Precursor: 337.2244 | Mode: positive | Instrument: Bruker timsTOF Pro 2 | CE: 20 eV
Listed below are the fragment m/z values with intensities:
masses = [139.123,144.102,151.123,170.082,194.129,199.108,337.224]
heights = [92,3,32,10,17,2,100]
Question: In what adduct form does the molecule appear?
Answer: [M+H]+
Question: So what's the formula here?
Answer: C17H28N4O3
Question: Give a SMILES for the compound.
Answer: CCc1nn(C)c(CC)c1CNC(=O)N1CCCC(C(=O)OC)C1
